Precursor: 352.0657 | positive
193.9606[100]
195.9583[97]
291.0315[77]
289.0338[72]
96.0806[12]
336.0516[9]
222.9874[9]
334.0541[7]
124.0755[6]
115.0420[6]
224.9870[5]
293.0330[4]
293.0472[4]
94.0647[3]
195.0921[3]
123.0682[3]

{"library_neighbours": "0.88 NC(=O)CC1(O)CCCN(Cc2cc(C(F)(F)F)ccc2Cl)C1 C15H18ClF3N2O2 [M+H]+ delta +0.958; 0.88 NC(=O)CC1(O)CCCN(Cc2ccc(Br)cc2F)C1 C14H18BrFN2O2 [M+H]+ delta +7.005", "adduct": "[M+H]+", "formula": "C15H18BrN3O2", "fragments": "334.0541 C15H17BrN3O+; 289.0338 C14H14BrN2+; 222.9874 C9H8BrN2+; 193.9606 C8H5BrN+; 96.0806 C6H10N+", "rdbe": "8", "smiles": "N#Cc1ccc(CN2CCCC(O)(CC(N)=O)C2)c(Br)c1", "instrument": "Bruker timsTOF Pro 2", "collision_energy": "40 eV", "ccs": "171.0"}
